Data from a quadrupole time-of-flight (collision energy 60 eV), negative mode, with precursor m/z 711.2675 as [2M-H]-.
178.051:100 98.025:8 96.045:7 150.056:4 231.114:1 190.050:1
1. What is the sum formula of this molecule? C19H20N2O5
2. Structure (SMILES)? Cc1cccc(N2CC(C(=O)NCc3ccc(C(=O)O)o3)CC2=O)c1C
